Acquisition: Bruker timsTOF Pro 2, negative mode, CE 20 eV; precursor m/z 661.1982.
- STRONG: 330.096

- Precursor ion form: [2M-H]-
- What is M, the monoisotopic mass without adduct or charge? 331.1031
- Formula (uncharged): C15H16F3NO4
